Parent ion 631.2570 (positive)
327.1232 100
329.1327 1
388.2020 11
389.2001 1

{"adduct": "[2M+Na]+", "formula": "C15H17FN4O2", "instrument": "Bruker timsTOF Pro 2", "collision_energy": "40 eV", "ccs": "256.3"}
